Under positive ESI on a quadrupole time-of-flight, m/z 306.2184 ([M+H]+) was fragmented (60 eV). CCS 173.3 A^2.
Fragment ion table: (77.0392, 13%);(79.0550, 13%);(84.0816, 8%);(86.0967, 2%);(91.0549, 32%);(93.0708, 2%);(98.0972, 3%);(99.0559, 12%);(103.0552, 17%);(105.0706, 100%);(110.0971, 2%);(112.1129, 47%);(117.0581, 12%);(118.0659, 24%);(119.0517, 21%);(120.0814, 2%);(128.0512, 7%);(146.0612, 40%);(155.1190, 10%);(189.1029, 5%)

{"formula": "C17H27N3O2", "smiles": "c1(CNC(=O)NCCN2CCCCC2)ccccc1COC"}
